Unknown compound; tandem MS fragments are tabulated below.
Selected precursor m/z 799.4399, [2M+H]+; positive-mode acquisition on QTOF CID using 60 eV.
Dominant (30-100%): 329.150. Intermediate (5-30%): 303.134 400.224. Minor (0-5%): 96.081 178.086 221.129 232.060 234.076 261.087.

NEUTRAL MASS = 399.2158
FRAGMENTS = 400.224 C22H30N3O4+, 329.150 C18H21N2O4+, 303.134 C16H19N2O4+, 221.129 C12H17N2O2+
FORMULA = C22H29N3O4
SMILES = COc1ccc(C(=O)N2CCCC2)cc1NC(=O)C1CC(=O)N(C2CCCC2)C1
